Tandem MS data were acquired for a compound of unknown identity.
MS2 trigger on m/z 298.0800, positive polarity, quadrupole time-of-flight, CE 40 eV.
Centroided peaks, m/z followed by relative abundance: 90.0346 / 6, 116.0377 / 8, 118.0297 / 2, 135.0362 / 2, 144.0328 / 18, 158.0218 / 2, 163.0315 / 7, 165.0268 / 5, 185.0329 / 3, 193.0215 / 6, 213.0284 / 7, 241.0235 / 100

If [M+H]+ is correct, the neutral compound is 298.0800 - 1.0073 = 297.0727 Da.
At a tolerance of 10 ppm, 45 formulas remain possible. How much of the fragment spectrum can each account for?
C13H10F3N3O2 +0.7 ppm, 100%
C10H11F4N3O3 -3.1 ppm, 100%
C9H12N7O3P -4.0 ppm, 100%
While C13H10F3N3O2 and C10H11F4N3O3 explain an equal share of the peaks, the assignment goes to C13H10F3N3O2 (+0.7 ppm, RDBE 9).
Going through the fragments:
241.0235 C10H4F3N2O2+, loss of C3H7N
213.0284 C9H4F3N2O+, loss of C4H7NO
185.0329 C8H4F3N2+, loss of C5H7NO2
Fragments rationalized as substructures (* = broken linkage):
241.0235 *C(=O)c1ccc(-c2noc(C(F)(F)F)n2)cc1
213.0284 *c1ccc(-c2noc(C(F)(F)F)n2)cc1
Everything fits C(F)(F)(F)c1nc(-c2ccc(C(=O)N3CCC3)cc2)no1, a C13H10F3N3O2 molecule.
